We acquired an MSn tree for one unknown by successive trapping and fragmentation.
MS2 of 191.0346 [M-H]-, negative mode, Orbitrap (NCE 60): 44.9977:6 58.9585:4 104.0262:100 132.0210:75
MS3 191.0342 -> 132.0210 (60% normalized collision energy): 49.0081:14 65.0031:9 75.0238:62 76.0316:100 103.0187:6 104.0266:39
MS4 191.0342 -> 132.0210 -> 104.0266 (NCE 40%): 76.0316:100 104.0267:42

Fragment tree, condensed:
C10H7O4- -(C2H3O2)-> C8H4O2- -(CO)-> C7H4O-
Provide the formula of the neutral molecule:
C10H8O4
Name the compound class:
Organoheterocyclic compounds > Benzofurans
Give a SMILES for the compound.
COc1cccc2cc(C(=O)O)oc12
